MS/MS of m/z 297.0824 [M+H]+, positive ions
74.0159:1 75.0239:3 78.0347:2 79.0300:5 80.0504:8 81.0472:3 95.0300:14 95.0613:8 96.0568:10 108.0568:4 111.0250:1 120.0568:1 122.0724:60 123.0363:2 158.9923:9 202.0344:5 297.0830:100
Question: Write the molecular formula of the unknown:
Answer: C12H13FN4O2S
Question: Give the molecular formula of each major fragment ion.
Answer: 202.0344 C8H9FNO2S+; 158.9923 C6H4FO2S+; 95.0300 C6H4F+
Question: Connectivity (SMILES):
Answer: O=S(=O)(NCCNc1ncccn1)c1ccccc1F
Question: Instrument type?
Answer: Bruker timsTOF Pro 2
Question: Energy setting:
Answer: 20/40/60 eV combined
Question: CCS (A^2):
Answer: 158.4
